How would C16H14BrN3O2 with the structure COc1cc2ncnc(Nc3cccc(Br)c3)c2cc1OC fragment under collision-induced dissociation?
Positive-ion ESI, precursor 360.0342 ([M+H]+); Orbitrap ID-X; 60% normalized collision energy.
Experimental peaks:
190.0606:9 236.0817:21 237.0893:12 250.0973:6 264.0767:39 265.0845:35 266.0919:6 280.1082:17 285.9976:10 297.9976:5 299.0053:9 313.9931:7 314.9999:10 316.0079:37 344.0029:100 345.0115:6
